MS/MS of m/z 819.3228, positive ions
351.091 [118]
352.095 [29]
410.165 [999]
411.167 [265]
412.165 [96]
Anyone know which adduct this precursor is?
[2M+H]+
Monoisotopic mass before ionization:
409.1572
Proposed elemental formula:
C21H23N5O2S
State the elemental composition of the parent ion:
C42H47N10O4S2+
Instrument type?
Bruker timsTOF Pro 2
Energy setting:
20 eV
CCS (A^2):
281.6
